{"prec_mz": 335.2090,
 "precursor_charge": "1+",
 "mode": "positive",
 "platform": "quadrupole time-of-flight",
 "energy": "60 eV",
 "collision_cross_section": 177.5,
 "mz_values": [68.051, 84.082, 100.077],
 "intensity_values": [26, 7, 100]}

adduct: [M+H]+
candidate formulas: C14H27FN4O4 (+0.3 ppm), C10H26N10OS (+1.6 ppm), C17H26N4O3 (+3.7 ppm), C12H27ClN8O (+6.2 ppm), C14H28ClFN6 (-9.2 ppm); 20 CHNOPSFCl formulas within 10 ppm
formula: C17H26N4O3
diagnostic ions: 84.082 = tetrahydropyridinium (piperidine type)
smiles: COC1CC(C(=O)N2CCCC(n3cc(C)cn3)C2)N(C(C)=O)C1
